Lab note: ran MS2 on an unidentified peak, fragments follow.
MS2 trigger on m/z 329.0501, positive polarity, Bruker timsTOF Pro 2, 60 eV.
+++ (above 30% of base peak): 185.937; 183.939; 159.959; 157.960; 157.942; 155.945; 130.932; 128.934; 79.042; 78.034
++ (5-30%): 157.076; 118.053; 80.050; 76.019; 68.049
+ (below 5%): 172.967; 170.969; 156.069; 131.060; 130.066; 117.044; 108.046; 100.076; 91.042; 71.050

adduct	[M+H]+
formula	C13H17BrN2O3
smiles	C(=O)(c1ccncc1Br)N1CC(OC)CC1COC
